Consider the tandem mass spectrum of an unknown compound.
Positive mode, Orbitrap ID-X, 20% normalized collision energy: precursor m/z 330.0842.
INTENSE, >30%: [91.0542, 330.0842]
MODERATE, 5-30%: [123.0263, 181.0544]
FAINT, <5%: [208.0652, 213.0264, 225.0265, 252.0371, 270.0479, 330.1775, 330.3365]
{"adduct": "[M+H]+", "precursor_ion": "C15H16N5S2+", "diagnostic_ions": "91.0542 = benzyl/tropylium", "formula": "C15H15N5S2", "smiles": "CSc1nc(C)cc(-n2cnc(SCc3ccccc3)n2)n1"}
